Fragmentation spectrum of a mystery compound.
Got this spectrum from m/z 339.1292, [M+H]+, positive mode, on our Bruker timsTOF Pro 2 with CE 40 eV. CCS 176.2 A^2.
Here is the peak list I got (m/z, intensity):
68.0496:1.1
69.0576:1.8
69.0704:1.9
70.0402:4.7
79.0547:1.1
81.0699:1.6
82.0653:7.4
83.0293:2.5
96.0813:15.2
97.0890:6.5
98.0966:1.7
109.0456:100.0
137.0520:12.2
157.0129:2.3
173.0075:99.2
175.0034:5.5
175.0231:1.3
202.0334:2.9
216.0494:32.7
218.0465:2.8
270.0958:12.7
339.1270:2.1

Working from [M+H]+: M = 339.1292 - 1.0073 = 338.1219 Da.
formula_candidates=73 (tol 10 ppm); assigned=C15H19FN4O2S; error=+1.9 ppm; rdbe=8
Key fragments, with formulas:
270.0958 C13H17FNO2S+, loss of C2H3N3
216.0494 C9H11FNO2S+, loss of C6H9N3
173.0075 C7H6FO2S+, loss of C8H14N4
109.0456 C7H6F+, loss of C8H14N4O2S; fluorobenzyl
96.0813 C6H10N+, loss of C9H10FN3O2S
Fragment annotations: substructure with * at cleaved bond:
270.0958 *CC1CCCN(S(=O)(=O)c2ccc(C)c(F)c2)C1
173.0075 *S(=O)(=O)c1ccc(C)c(F)c1
109.0456 *c1ccc(C)c(F)c1
96.0813 *CC1CCCN(*)C1
Top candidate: 1-(3-fluoro-4-methylbenzenesulfonyl)-3-[(1H-1,2,4-triazol-1-yl)methyl]piperidine, C15H19FN4O2S, SMILES n1cnn(CC2CCCN(S(=O)(=O)c3ccc(C)c(F)c3)C2)c1
